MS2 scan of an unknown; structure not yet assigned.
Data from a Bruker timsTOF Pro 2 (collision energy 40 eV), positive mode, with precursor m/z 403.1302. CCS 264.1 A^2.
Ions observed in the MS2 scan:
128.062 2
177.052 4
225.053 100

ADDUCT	[M+H]+
NEUTRAL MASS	402.1225
PRECURSOR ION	C18H22F3N2O3S+
FORMULA	C18H21F3N2O3S
GROUPS	secondary amine; sulfonamide; benzene ring; piperidine; furan; trifluoromethyl
SMILES	CS(=O)(=O)N1CCCC(NCc2ccc(-c3ccc(C(F)(F)F)cc3)o2)C1
NAME	1-methanesulfonyl-N-({5-[4-(trifluoromethyl)phenyl]furan-2-yl}methyl)piperidin-3-amine
